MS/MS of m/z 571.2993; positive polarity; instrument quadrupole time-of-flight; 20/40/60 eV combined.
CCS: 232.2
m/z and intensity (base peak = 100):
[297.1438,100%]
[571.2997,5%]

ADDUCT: [2M+Na]+
NEUTRAL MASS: 274.1542
FORMULA: C13H18N6O
